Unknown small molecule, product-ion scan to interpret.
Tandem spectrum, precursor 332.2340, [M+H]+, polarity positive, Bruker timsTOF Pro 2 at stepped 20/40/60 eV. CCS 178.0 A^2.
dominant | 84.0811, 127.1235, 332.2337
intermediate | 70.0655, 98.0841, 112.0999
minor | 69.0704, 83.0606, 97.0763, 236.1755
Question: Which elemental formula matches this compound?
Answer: C19H29N3O2
Question: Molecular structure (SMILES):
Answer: CN1CCN(CCOc2ccccc2NC(=O)C2CCCC2)CC1
